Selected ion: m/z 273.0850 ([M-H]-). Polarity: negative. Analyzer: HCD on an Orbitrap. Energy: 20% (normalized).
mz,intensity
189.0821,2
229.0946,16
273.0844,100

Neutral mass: 274.0929
What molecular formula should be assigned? C12H13F3N2O2
Fragment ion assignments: 229.0946 C11H12F3N2-
Losses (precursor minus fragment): CO2 (carbon dioxide) to 229.0946
Moieties: carboxylic acid; pyridine; piperidine; trifluoromethyl
Suggested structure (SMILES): O=C(O)C1CCN(c2ccc(C(F)(F)F)cn2)CC1
